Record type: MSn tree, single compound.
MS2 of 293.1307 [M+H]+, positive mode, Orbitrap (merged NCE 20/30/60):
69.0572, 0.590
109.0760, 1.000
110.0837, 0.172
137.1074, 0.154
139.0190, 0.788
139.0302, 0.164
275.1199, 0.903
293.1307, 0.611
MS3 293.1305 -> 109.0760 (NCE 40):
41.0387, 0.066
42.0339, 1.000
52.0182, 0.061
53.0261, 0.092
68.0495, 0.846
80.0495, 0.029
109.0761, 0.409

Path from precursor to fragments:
C15H18FN2O3+ -(C9H9FO3)-> C6H9N2+
FORMULA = C15H17FN2O3
CLASS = Benzene and substituted derivatives / Benzoic acids and derivatives
NAME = Acoramidis
SMILES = c1c(C(=O)O)ccc(F)c1OCCCc1c(C)n[nH]c1C
